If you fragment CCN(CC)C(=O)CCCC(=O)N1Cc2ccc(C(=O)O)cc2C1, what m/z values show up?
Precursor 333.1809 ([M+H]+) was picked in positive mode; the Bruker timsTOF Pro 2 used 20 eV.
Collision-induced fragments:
intense (30-100%): 170.118 [C9H16NO2+] / 260.093 [C14H14NO4+]
moderate (5-30%): 142.123 [C8H16NO+] / 232.097 [C13H14NO3+] / 333.182 [C18H25N2O4+]
Collision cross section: 186.4
